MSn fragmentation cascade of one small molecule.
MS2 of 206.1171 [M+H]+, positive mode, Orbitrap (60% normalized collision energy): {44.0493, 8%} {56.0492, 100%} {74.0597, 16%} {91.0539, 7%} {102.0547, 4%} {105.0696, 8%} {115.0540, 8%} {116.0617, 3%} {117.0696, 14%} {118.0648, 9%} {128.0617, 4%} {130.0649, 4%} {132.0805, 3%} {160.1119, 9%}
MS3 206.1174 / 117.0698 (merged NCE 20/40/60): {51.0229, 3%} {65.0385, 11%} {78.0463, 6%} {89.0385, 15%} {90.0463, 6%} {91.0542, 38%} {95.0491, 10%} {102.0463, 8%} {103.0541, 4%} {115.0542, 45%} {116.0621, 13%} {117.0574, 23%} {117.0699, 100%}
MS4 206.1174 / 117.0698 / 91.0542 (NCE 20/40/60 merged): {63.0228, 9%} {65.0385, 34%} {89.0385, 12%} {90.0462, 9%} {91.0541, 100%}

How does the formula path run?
C12H16NO2+, minus C3H7NO2 gives C9H9+, minus C2H2 gives C7H7+
formula: C12H15NO2
smiles: CC(C(=O)O)N1CCc2ccccc2C1
